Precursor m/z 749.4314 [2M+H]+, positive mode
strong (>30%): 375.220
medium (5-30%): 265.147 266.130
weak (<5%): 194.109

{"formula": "C20H27FN4O2", "fragments": "194.109 C10H13FN3+", "smiles": "C1C(C(=O)N2CCN(c3ccc(F)cn3)CC2)CN1C(=O)C1CCCCC1", "name": "1-(1-cyclohexanecarbonylazetidine-3-carbonyl)-4-(5-fluoropyridin-2-yl)piperazine", "instrument": "Bruker timsTOF Pro 2", "collision_energy": "40 eV", "ccs": "273.4"}
